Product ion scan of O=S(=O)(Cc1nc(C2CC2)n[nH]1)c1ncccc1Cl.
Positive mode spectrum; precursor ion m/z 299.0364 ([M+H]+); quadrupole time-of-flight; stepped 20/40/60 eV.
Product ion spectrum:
big peaks [above 30% of base peak]:
299.0366 [C11H12ClN4O2S+]; 123.0794; 122.0718 [C6H8N3+]; 177.9727 [C5H5ClNO2S+]; 159.9623 [C5H3ClNOS+]; 111.9953 [C5H3ClN+]; 68.0502
mid-size peaks [5-30%]:
235.0747
